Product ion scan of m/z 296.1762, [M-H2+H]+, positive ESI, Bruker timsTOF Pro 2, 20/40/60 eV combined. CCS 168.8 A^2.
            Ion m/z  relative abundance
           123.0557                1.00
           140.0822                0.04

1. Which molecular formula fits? C18H23N3O
2. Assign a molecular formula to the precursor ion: C18H22N3O+
3. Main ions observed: 140.0822 C6H10N3O+, 123.0557 C6H7N2O+
4. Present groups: amide, benzene ring, pyrrolidine, pyrazole
5. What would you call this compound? 3-(2-benzyl-2-methylpyrrolidine-1-carbonyl)-1,5-dimethyl-1H-pyrazole
6. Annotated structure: Cc1cc(C(=O)N2CCCC2(C)Cc2ccccc2)nn1C
